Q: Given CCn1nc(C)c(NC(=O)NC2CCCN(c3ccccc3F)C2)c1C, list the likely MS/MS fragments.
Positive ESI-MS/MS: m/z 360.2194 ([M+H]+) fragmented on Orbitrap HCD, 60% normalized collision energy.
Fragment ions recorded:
m/z	intensidad	asignación
95.060	96	C5H7N2+
122.040	298	C7H5FN+
124.055	95	C7H7FN+
136.055	109	C8H7FN+
138.066	723	C6H8N3O+
150.071	286	C9H9FN+
166.097	999	C8H12N3O+
178.103	907	C11H13FN+
